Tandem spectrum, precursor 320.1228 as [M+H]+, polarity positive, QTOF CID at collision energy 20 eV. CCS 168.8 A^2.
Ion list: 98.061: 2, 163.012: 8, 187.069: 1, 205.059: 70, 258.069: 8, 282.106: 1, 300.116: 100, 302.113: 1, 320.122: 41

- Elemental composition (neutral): C13H16F3N3O3
- Can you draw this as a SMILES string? OC(=O)C1CCN(C(=O)c2cnn(C(C)C)c2C(F)(F)F)C1
